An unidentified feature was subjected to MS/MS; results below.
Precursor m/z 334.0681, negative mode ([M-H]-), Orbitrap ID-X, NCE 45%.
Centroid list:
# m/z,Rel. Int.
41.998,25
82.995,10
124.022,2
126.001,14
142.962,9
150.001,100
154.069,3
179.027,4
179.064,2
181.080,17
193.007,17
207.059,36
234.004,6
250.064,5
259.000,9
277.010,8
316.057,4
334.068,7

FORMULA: C15H17N3O2S2
SMILES: CCN1CCc2c(sc(NC(=O)c3cccs3)c2C(N)=O)C1
